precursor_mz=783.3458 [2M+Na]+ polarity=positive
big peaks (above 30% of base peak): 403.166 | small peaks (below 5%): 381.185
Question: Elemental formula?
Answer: C19H28N2O4S
Question: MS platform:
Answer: Bruker timsTOF Pro 2
Question: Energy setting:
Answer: 20/40/60 eV combined
Question: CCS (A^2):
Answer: 270.0
